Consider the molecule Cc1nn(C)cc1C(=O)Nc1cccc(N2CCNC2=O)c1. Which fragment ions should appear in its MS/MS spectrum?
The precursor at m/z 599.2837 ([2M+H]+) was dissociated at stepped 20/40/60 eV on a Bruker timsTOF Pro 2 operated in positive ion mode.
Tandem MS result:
97.0763	214	C5H9N2+
123.0557	120	C6H7N2O+
282.1372	55	C15H16N5O+
300.1466	999	C15H18N5O2+
CCS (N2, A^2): 229.8
